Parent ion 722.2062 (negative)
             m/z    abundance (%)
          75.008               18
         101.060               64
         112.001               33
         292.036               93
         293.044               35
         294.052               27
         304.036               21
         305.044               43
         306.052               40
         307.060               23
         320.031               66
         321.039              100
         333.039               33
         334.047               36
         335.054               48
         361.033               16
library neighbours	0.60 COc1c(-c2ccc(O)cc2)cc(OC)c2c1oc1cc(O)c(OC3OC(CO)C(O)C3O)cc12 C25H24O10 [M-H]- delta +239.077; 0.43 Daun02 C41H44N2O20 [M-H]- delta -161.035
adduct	[M-H]-
formula	C34H36F3NO13
fragments	307.060 C18H11O5-; 112.001 C2HF3NO-; 101.060 C5H9O2-
smiles	CCCCC(=O)OCC(=O)C1(O)Cc2c(O)c3c(c(O)c2C(OC2CC(NC(=O)C(F)(F)F)C(O)C(C)O2)C1)C(=O)c1c(OC)cccc1C3=O
name	Valrubicin
instrument	Orbitrap ID-X
collision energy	NCE 60%
